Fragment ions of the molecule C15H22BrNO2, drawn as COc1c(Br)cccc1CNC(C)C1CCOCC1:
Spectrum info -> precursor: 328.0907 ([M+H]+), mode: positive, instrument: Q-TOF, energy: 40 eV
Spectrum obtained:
dominant [> 30 %]: m/z 198.9759 [C8H8BrO+] 168.9656 [C7H6Br+] 120.0575 [C8H8O+] 92.0625 [C7H8+] 91.0546 [C7H7+]
intermediate [5–30 %]: m/z 170.9807 [C7H8Br+] 119.0497 [C8H7O+] 105.0341 [C7H5O+] 95.0861 [C7H11+] 90.0468 [C7H6+] 89.0389 [C7H5+]
CCS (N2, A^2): 166.4
